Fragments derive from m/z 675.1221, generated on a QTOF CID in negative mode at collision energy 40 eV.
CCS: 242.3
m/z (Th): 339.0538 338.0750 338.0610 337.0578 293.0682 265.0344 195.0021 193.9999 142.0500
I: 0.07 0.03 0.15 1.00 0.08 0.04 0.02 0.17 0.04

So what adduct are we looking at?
[2M-H]-
From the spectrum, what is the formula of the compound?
C13H14ClF3N2O3
Give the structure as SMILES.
CC(C(=O)O)N(C)CC(=O)Nc1ccc(Cl)c(C(F)(F)F)c1
